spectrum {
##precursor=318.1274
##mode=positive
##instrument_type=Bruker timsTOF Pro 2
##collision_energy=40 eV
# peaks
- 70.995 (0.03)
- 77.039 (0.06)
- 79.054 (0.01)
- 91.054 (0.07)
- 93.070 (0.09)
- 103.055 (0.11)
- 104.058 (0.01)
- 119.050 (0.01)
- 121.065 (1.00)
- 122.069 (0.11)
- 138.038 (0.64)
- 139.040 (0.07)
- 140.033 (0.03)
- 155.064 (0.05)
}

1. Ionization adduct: [M+H]+
2. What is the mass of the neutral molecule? 317.1198
3. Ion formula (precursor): C16H20N3O2S+
4. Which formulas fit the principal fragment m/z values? 138.038 C7H8NS+; 121.065 C8H9O+; 103.055 C8H7+
5. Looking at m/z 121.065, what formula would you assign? C8H9O+
6. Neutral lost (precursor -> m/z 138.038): C9H12N2O2
7. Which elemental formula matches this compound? C16H19N3O2S
8. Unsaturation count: 9
9. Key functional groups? urea; furan; thiazole
10. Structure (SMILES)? O=C(NCc1csc(C2CC2)n1)NC1CCCc2occc21
